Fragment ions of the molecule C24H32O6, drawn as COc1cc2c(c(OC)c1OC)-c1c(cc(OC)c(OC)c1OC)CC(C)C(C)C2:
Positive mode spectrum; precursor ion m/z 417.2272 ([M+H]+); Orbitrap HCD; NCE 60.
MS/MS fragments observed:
[241.086, 33.0]; [242.094, 80.8]; [258.089, 33.7]; [270.089, 32.6] <C16H14O4+>; [273.112, 23.2] <C16H17O4+>; [285.113, 82.7] <C17H17O4+>; [286.084, 22.1] <C16H14O5+>; [301.107, 100.0] <C17H17O5+>
